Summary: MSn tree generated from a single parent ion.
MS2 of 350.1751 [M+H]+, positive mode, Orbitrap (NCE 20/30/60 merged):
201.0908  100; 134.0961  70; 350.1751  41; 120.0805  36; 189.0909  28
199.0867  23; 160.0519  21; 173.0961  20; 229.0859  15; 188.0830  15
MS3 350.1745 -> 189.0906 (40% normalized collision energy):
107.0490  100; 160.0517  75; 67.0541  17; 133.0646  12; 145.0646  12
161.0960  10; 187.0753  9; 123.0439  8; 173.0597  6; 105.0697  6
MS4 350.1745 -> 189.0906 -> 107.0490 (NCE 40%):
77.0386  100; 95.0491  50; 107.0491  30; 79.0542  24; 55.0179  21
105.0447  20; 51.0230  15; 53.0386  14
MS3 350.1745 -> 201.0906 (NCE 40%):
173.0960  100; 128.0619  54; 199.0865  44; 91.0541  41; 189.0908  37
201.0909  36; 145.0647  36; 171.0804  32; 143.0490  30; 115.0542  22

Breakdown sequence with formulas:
C22H24NO3+ -(C10H11NO)-> C12H13O2+
C22H24NO3+ -(C9H11NO)-> C13H13O2+
formula: C22H23NO3
smiles: c12ccc(OCC(=O)Nc3cc(C)ccc3C)cc1c1c(o2)CCCC1
